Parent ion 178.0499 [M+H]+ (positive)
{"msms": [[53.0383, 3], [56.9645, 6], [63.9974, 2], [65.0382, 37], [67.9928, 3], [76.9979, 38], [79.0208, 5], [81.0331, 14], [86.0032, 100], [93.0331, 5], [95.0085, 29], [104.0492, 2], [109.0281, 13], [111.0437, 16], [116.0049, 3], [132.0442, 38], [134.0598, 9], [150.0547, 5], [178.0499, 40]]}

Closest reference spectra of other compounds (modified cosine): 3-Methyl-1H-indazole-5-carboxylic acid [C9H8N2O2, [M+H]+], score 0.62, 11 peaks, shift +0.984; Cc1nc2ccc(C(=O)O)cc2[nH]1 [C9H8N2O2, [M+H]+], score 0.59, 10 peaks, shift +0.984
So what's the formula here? C9H7NO3
Formula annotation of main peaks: 150.0547 C8H8NO2+; 134.0598 C8H8NO+; 132.0442 C8H6NO+
Canonical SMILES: C(=O)(O)c1ccc2oc(C)nc2c1
Instrument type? Orbitrap ID-X
Which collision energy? 45% (normalized)
